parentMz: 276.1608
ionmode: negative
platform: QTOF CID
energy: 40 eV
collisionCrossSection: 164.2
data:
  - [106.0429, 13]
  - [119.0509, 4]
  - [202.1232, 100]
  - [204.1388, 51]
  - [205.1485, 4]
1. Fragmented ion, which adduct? [M-H]-
2. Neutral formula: C16H23NO3
3. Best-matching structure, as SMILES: O=C(O)CCN1CCC(CCc2ccc(O)cc2)CC1
